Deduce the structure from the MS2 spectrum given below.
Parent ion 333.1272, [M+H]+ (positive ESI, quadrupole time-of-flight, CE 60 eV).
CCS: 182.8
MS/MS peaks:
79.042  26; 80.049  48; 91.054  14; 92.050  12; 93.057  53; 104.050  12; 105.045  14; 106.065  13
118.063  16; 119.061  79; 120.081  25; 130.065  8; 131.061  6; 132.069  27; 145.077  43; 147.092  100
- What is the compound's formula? C17H20N2O3S
- Enter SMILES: COc1ccc(S(=O)(=O)N2CCCC2c2ccncc2)cc1C
